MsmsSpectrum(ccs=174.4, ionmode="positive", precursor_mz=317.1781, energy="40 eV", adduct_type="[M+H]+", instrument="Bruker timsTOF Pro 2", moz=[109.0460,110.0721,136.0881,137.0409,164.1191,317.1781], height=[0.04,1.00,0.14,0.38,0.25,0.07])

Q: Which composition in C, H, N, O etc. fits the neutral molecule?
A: C17H21FN4O
Q: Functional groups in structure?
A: amide, aniline nitrogen, benzene ring, piperidine, imidazole, aryl fluoride
Q: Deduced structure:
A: Cc1cccc(C(=O)NC2CCN(c3nccn3C)CC2)c1F
Q: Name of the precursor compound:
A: 2-fluoro-3-methyl-N-[1-(1-methyl-1H-imidazol-2-yl)piperidin-4-yl]benzamide
